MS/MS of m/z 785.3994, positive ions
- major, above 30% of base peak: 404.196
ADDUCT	[2M+Na]+
FORMULA	C22H27N3O3
RDBE	11
INSTRUMENT	Bruker timsTOF Pro 2
COLLISION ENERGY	20 eV
CCS	284.5
